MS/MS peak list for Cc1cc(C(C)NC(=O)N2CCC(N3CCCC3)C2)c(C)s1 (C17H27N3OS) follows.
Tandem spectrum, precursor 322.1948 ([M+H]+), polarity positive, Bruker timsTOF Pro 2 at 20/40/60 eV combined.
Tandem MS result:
Masse 139.059, Int. 100 C8H11S+
Masse 184.145, Int. 37 C9H18N3O+
Masse 167.119, Int. 22 C9H15N2O+
Masse 111.027, Int. 15 C6H7S+
Masse 139.088, Int. 13 C7H11N2O+
Masse 322.195, Int. 7 C17H28N3OS+
Masse 124.035, Int. 5 C7H8S+
Masse 210.161, Int. 4 C11H20N3O+
Masse 97.012, Int. 3 C5H5S+
Masse 105.071, Int. 3 C8H9+
Masse 124.113, Int. 3 C8H14N+
Masse 91.055, Int. 2 C7H7+
CCS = 171.3
